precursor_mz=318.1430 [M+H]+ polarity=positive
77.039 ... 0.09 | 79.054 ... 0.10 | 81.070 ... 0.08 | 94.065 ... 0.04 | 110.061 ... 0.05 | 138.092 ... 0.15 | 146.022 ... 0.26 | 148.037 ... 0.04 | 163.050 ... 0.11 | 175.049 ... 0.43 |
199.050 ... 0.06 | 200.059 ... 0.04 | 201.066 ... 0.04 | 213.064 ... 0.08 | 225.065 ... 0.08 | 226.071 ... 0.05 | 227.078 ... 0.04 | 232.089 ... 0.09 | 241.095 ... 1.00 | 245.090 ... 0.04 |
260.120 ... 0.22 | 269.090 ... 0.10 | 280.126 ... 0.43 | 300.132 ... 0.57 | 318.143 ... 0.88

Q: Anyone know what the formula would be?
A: C14H18F3N3O2
Q: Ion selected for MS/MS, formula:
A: C14H19F3N3O2+
Q: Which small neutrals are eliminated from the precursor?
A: H2O (water) to 300.132
Q: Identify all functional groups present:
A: amide; alcohol; pyridine; piperidine; trifluoromethyl
Q: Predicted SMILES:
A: CNC(=O)CC1(O)CCCN(c2ccc(C(F)(F)F)cn2)C1
Q: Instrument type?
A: Bruker timsTOF Pro 2
Q: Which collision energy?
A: stepped 20/40/60 eV
Q: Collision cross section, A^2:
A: 166.0
